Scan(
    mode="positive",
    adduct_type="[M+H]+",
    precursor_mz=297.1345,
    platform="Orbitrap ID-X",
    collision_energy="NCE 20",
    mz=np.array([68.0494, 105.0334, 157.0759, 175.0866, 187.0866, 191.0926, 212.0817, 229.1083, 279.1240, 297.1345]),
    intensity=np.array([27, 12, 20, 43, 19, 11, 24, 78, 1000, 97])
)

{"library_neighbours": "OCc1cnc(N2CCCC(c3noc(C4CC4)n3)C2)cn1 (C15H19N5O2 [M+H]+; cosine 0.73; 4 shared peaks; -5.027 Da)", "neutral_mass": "296.1273", "formula": "C16H16N4O2", "precursor_ion": "C16H17N4O2+", "neutral_losses": "H2O (water) to 279.1240", "smiles": "o1nc(Cn2cc(C(O)c3ccccc3)cn2)nc1C1CC1"}
